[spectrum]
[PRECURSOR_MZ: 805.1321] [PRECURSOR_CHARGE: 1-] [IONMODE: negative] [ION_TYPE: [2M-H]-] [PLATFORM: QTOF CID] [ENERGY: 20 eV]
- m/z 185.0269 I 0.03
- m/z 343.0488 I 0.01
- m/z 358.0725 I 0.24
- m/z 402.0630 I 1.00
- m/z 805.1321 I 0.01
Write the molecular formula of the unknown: C17H16F3NO5S. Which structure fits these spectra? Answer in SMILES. COc1ccc(CC(=O)O)cc1S(=O)(=O)Nc1ccc(C)c(C(F)(F)F)c1.
